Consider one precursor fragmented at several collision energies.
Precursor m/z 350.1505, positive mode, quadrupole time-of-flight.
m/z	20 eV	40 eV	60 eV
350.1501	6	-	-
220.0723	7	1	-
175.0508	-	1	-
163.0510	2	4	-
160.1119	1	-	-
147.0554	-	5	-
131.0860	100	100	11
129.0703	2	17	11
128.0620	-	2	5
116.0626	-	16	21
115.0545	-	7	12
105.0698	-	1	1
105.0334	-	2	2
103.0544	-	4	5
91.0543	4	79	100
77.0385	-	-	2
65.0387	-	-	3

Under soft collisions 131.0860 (C10H11+) leads; under hard collisions 91.0543 (C7H7+) leads.
Question: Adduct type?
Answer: [M+H]+
Question: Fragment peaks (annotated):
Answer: 131.0860 C10H11+, 129.0703 C10H9+, 116.0626 C9H8+, 115.0545 C9H7+, 91.0543 C7H7+
Question: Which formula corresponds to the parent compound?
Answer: C20H19N3O3
Question: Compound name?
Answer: N-[cyclopropyl(phenyl)methyl]-2-[3-(1,3,4-oxadiazol-2-yl)phenoxy]acetamide
Question: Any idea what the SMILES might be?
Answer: O=C(COc1cccc(-c2nnco2)c1)NC(c1ccccc1)C1CC1
